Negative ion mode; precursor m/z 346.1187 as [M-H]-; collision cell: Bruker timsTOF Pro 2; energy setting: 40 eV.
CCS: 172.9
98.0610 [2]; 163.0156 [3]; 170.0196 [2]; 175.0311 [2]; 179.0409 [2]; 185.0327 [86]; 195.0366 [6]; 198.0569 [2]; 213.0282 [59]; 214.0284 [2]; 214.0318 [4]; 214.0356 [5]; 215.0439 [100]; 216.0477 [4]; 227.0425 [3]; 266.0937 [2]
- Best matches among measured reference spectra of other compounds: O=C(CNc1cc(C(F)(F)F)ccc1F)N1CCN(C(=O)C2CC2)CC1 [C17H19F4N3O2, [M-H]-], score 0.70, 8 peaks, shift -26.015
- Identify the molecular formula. C15H17F4N3O2
- For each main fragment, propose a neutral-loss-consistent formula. 215.0439 C9H6F3N2O-; 214.0356 C9H5F3N2O-; 213.0282 C9H4F3N2O-; 185.0327 C8H4F3N2-
- Structure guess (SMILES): NC(=O)C1CCCN(C(=O)CNc2cc(C(F)(F)F)ccc2F)C1
